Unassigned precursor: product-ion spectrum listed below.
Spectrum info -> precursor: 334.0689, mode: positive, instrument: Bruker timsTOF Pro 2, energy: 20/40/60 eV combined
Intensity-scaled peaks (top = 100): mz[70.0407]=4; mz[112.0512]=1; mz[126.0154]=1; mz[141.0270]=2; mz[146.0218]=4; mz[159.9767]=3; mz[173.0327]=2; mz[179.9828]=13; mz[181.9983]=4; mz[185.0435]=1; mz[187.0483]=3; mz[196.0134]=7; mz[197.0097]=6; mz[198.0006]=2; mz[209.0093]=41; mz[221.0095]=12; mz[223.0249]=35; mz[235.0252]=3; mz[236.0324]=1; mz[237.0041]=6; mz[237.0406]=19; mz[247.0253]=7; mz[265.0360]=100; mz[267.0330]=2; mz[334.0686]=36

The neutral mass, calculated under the [M+H]+ assumption, is 334.0689 - 1.0073 = 333.0616 Da.
formula_candidates=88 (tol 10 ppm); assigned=C12H11ClF3N5O; error=+3.6 ppm; rdbe=8
Here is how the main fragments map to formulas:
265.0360 C10H9ClF3N2O+, loss of C2H3N3
247.0253 C10H7ClF3N2+, loss of C2H5N3O
237.0406 C9H9ClF3N2+, loss of C3H3N3O
223.0249 C8H7ClF3N2+, loss of C4H5N3O
221.0095 C8H5ClF3N2+, loss of C4H7N3O
209.0093 C7H5ClF3N2+, loss of C5H7N3O
179.9828 C6H2ClF3N+, loss of C6H10N4O
Fragment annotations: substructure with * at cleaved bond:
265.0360 *C1COCCN1c1ncc(C(F)(F)F)cc1Cl
223.0249 *CCN(*)c1ncc(C(F)(F)F)cc1Cl
221.0095 *CCN(*)c1ncc(C(F)(F)F)cc1Cl
209.0093 *CN(*)c1ncc(C(F)(F)F)cc1Cl
The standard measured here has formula C12H11ClF3N5O and structure FC(F)(F)c1cnc(N2CCOCC2c2nc[nH]n2)c(Cl)c1.
